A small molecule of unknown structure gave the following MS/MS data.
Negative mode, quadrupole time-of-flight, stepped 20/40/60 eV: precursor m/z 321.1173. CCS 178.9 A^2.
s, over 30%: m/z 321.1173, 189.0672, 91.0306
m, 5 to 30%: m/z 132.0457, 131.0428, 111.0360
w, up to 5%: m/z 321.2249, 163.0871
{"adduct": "[M-H]-", "formula": "C15H16F2N4O2", "smiles": "CNC(=O)c1ccc(C)c(NC(=O)c2cn(C)nc2C(F)F)c1"}
